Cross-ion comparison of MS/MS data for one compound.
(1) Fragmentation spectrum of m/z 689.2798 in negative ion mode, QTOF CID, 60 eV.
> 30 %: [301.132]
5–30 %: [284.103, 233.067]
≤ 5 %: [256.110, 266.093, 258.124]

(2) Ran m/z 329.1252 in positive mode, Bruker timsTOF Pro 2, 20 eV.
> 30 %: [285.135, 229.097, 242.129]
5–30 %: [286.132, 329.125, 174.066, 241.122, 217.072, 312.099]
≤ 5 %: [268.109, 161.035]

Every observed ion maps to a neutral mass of 345.1435 from 689.2798 as [2M-H]-; 345.1445 from 329.1252 as [M+H-NH3]+.
Question: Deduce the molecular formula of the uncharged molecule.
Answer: C16H19N5O4
Question: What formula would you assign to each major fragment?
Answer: from the [2M-H]- precursor, 301.132 C15H17N4O3-; 284.103 C15H14N3O3-; 266.093 C15H12N3O2-; 256.110 C14H14N3O2-; 233.067 C10H9N4O3-
Question: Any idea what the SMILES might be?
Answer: NC(=O)C(NC(=O)c1ccc2c(c1)[nH]c(=O)n2C1CCCC1)C(N)=O
